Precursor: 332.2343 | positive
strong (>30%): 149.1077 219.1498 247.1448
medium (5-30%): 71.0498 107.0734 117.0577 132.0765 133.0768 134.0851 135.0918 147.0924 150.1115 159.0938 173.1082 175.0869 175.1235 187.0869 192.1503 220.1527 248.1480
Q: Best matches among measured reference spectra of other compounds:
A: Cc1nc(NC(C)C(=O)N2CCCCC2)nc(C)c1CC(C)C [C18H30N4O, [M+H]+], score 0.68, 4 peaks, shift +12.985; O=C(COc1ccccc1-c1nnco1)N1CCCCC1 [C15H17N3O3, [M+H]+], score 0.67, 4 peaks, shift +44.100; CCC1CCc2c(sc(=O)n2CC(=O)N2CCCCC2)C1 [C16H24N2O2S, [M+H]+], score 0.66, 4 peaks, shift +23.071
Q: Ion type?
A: [M+H]+
Q: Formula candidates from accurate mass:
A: C18H34ClNO2 (-2.4 ppm), C19H29N3O2 (+3.2 ppm), C9H27F2N9O2 (+4.4 ppm), C14H29F4N3O (+7.1 ppm), C16H30F5N (-8.5 ppm); 13 CHNOPSFCl formulas within 10 ppm
Q: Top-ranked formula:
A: C19H29N3O2
Q: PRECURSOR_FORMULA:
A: C19H30N3O2+
Q: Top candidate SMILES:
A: Cc1cc(NC(=O)C2CCCO2)cc(N2CCN(C(C)C)CC2)c1
Q: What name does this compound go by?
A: N-{3-methyl-5-[4-(propan-2-yl)piperazin-1-yl]phenyl}oxolane-2-carboxamide
Q: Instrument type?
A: Bruker timsTOF Pro 2
Q: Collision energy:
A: 60 eV
Q: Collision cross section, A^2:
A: 186.1
